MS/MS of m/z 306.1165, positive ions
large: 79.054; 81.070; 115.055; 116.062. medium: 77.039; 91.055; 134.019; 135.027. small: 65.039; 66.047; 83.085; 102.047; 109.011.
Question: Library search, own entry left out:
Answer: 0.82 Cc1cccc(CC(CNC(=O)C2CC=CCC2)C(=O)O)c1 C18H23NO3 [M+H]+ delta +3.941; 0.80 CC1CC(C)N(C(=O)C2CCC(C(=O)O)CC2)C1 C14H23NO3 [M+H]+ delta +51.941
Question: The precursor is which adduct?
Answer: [M+H]+
Question: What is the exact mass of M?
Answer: 305.1086
Question: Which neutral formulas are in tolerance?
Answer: C6H15ClF3N9 (+0.4 ppm), C16H19NO3S (+2.2 ppm), C12H18F2N3O2P (-4.1 ppm), C17H12FN5 (+5.1 ppm), C8H16ClN9O2 (-7.6 ppm); 37 CHNOPSFCl formulas within 10 ppm
Question: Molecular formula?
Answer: C16H19NO3S
Question: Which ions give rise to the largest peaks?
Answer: 115.055 C9H7+; 81.070 C6H9+; 79.054 C6H7+
Question: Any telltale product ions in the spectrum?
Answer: 91.055 = benzyl/tropylium; 77.039 = phenyl
Question: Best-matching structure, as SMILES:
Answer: O=C(NC1CCS(=O)(=O)c2ccccc21)C1CC=CCC1
Question: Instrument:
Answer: Bruker timsTOF Pro 2
Question: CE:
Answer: 60 eV
Question: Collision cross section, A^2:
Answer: 168.3
